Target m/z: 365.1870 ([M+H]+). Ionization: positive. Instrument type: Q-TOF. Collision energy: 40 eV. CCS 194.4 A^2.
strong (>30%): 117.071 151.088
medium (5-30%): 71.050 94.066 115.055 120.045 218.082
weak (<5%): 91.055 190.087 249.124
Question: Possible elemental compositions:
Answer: C22H24N2O3 (+2.8 ppm), C13H29N6O2PS (-3.6 ppm), C14H28N4O5S (+4.6 ppm), C9H26F2N8O3S (-5.3 ppm); 58 CHNOPSFCl formulas within 10 ppm
Question: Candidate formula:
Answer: C22H24N2O3
Question: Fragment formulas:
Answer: 218.082 C12H12NO3+, 151.088 C8H11N2O+, 117.071 C9H9+, 94.066 C6H8N+, 71.050 C4H7O+
Question: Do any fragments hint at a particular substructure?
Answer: 91.055 = benzyl/tropylium
Question: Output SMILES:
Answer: CN(C(=O)c1cccc(NC(=O)C2CCCO2)c1)C1CCc2ccccc21
Question: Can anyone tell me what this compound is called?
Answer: N-{3-[(2,3-dihydro-1H-inden-1-yl)(methyl)carbamoyl]phenyl}oxolane-2-carboxamide
